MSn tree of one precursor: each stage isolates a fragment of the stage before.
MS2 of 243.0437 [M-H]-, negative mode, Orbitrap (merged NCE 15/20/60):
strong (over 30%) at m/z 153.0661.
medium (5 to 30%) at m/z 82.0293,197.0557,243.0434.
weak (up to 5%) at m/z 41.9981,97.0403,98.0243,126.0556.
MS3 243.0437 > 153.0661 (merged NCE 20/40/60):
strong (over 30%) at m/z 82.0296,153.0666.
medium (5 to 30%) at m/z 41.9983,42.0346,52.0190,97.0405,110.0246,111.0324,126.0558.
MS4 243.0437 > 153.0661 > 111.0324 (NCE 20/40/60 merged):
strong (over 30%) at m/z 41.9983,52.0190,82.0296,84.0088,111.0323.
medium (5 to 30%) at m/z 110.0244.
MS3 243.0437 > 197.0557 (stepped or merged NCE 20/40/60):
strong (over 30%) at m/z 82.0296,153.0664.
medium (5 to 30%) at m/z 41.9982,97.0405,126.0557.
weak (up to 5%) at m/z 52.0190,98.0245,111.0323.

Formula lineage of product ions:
C9H11N2O4S- -(C2H2O2S)-> C7H9N2O2- -(C2H4N)-> C5H5NO2-
C9H11N2O4S- -(CH2S)-> C8H9N2O4-
Composition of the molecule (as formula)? C9H12N2O4S. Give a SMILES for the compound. O=C1CCC(C(=O)N2CSCC2C(=O)O)N1. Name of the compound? Pidotimod.
